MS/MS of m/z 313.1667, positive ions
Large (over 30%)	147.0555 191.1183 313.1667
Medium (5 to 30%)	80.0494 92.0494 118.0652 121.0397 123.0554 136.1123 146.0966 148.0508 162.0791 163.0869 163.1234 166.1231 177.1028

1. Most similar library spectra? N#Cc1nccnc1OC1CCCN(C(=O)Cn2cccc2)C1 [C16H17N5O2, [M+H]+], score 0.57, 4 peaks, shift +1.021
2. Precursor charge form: [M+H]+
3. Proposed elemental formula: C17H20N4O2
4. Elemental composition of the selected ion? C17H21N4O2+
5. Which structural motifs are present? amide; phenol; aniline nitrogen; benzene ring; pyridine
6. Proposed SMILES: n1ccc(C(=O)NN=Cc2ccc(N(CC)CC)cc2O)cc1
7. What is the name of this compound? 5-(diethylammonio)-2-{(E)-[2-(pyridin-4-ylcarbonyl)hydrazinylidene]methyl}phenolate
8. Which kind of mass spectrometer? Orbitrap ID-X
9. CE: NCE 20/45/60 merged
